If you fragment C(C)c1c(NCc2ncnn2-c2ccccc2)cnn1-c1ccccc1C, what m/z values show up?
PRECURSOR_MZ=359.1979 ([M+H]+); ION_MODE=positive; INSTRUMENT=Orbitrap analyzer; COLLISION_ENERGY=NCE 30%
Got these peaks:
	107.0600 (4)
	146.0708 (30)
	185.1070 (3)
	197.1070 (6)
	201.1256 (7)
	214.1335 (100)
	359.1971 (2)
